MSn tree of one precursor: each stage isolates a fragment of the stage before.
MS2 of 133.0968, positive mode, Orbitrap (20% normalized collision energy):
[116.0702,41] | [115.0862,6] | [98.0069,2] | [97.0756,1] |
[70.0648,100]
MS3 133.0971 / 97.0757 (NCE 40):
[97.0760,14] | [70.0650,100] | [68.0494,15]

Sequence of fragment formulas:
C5H13N2O2+, minus H4O2 gives C5H9N2+
Q: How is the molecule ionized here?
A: [M+H]+
Q: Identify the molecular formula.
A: C5H12N2O2
Q: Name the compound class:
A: Organic acids and derivatives > Carboxylic acids and derivatives > Amino acids, peptides, and analogues
Q: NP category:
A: Amino acids and Peptides / Small peptides / Aminoacids
Q: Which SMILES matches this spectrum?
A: NCCCC(N)C(=O)O
Q: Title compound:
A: L-ornithine
